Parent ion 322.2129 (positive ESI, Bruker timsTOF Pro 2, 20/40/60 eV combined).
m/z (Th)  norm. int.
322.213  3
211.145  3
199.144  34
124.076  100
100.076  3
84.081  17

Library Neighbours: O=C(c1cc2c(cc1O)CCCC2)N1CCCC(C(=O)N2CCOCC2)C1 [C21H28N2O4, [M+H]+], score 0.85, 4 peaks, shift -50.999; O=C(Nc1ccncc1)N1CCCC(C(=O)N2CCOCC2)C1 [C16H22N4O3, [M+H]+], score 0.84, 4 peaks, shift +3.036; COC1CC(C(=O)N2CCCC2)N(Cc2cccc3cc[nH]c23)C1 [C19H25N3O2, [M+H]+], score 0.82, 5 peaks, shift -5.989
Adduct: [M+H]+
Formula: C17H27N3O3
Precursor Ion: C17H28N3O3+
Rdbe: 6
Smiles: CCc1nc(C)c(CN2CCCCC2C(=O)N2CCOCC2)o1
